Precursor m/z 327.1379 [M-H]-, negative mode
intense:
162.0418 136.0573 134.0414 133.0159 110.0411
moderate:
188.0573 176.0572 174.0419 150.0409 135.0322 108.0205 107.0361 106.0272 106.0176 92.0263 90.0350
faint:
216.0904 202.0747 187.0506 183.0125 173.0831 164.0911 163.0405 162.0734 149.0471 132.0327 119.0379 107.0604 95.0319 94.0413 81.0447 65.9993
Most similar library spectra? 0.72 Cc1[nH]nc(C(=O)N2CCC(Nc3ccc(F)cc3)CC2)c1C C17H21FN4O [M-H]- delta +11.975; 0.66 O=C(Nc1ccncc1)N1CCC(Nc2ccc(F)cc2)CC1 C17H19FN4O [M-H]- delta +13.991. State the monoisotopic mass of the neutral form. 328.1448. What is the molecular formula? C16H17FN6O. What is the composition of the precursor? C16H16FN6O-. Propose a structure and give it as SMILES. O=c1nc(N2CCC(Nc3ccc(F)cc3)CC2)[nH]c2[nH]ncc12. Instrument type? Bruker timsTOF Pro 2. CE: 60 eV. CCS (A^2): 187.4.
